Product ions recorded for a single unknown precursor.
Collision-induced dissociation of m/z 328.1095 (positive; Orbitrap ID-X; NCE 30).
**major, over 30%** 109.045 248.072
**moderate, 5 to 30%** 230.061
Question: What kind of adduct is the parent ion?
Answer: [M+H]+
Question: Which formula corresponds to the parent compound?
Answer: C17H14FN3O3
Question: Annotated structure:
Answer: Cc1cc(NC(=O)c2cccn(Cc3ccccc3F)c2=O)no1
